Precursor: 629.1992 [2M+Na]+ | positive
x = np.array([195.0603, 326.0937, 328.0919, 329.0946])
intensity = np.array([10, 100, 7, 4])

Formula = C15H17N3O2S
Fragments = 326.0937 C15H17N3NaO2S+
Instrument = Bruker timsTOF Pro 2
Collision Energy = stepped 20/40/60 eV
Ccs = 250.9
